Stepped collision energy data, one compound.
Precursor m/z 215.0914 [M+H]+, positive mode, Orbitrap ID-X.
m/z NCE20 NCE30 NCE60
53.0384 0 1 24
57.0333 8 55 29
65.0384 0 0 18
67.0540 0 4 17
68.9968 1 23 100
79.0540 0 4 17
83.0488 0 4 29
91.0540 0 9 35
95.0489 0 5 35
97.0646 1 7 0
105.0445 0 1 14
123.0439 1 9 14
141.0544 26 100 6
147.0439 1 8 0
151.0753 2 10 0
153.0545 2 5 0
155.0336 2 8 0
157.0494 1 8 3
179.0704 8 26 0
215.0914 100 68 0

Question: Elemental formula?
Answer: C10H14O5
Question: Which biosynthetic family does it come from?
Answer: Polyketides / Cyclic polyketides
Question: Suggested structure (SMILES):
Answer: CCC(O)c1oc(=O)cc(OC)c1CO
Question: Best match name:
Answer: (-)-annularin C
